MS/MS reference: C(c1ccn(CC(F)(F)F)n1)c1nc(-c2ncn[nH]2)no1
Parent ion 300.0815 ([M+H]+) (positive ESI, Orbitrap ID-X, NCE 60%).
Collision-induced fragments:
dominant (> 30 %): m/z 110.0459 / 163.0475 / 181.0581
intermediate (5–30 %): m/z 68.0242 / 81.0446 / 94.0524 / 110.0211
minor (≤ 5 %): m/z 93.0446
